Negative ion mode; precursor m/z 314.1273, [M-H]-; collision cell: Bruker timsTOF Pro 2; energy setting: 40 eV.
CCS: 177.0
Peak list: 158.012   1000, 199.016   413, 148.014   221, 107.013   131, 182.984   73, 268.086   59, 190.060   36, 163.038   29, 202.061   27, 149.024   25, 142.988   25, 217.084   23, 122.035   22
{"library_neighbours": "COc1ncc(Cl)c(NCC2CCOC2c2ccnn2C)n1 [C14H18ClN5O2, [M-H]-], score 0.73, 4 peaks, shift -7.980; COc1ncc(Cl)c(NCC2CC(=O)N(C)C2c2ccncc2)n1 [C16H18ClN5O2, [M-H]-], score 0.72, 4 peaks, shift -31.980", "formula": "C14H22ClN3O3", "fragments": "268.086 C12H15ClN3O2-; 158.012 C5H5ClN3O-; 148.014 C6H2N3O2-", "smiles": "CCOC1CC(O)(CNc2nc(OC)ncc2Cl)C1(C)C"}
